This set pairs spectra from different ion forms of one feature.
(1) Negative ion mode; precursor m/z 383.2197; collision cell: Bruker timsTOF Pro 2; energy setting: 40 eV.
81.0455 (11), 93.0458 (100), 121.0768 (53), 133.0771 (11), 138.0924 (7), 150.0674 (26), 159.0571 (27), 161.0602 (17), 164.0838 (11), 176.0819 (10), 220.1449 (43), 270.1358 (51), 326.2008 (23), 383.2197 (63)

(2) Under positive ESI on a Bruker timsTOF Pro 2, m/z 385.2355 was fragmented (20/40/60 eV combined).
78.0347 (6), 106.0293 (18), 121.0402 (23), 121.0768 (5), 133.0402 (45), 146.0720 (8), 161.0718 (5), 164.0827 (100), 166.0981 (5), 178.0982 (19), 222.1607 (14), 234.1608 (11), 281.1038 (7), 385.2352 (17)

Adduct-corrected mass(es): 384.2270 from 383.2197 as [M-H]-, 384.2282 from 385.2355 as [M+H]+.
Question: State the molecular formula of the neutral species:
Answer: C20H28N6O2
Question: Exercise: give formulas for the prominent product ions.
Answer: from the [M+H]+ precursor, 178.0982 C9H12N3O+; 164.0827 C8H10N3O+; 133.0402 C7H5N2O+; 121.0402 C6H5N2O+; 106.0293 C6H4NO+
Question: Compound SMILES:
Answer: CNC(=O)c1cccnc1NCC1CC(=O)N(C(C)(C)C)C1c1cnn(C)c1
